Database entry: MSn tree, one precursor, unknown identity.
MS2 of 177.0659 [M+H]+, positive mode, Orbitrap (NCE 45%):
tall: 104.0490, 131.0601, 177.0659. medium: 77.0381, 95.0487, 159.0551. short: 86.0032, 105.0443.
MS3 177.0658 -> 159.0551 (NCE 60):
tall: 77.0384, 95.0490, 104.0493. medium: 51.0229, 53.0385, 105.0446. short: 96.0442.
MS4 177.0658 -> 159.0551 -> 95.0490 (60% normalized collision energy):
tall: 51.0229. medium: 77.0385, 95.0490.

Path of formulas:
C9H9N2O2+ -(H2O)-> C9H7N2O+
formula	C9H8N2O2
name	5-methyl-1H-indazole-7-carboxylic acid
smiles	Cc1cc(C(=O)O)c2[nH]ncc2c1
